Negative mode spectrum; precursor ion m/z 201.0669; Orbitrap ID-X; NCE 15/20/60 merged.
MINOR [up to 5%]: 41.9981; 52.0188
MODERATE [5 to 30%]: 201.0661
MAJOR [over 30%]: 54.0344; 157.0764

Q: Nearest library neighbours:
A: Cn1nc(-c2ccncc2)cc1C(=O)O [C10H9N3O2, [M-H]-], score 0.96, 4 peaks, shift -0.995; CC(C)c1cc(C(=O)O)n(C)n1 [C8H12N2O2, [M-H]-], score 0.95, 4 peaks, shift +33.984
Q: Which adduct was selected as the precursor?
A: [M-H]-
Q: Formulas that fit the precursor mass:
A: C11H10N2O2 (-0.3 ppm), C8H14ClF3 (+2.8 ppm), C6H11ClN6 (+4.0 ppm); 4 CHNOPSFCl formulas within 5 ppm
Q: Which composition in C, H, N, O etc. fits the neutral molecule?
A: C11H10N2O2
Q: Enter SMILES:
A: Cn1nc(-c2ccccc2)cc1C(=O)O
